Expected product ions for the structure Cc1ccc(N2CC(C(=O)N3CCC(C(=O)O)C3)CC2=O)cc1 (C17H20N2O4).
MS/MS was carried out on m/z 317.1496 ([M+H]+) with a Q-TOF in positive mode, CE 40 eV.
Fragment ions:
mz_values: [91.0547,93.0702,120.0812,170.0818,198.0768]
intensity_values: [7,2,100,4,9]
